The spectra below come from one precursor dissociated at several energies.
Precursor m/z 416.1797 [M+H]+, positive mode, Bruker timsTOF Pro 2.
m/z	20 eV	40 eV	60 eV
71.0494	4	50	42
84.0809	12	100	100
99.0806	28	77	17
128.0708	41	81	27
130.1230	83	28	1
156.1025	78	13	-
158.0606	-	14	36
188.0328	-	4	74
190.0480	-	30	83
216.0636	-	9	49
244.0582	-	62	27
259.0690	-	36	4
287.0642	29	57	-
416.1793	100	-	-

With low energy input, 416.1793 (C19H25F3N3O4+) is the prominent product ion; with high energy input, 84.0809 (C5H10N+) is.
formula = C19H24F3N3O4
smiles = CCOC1CC(N(C)C(=O)NC2CCN(c3cccc(OC(F)(F)F)c3)C2=O)C1
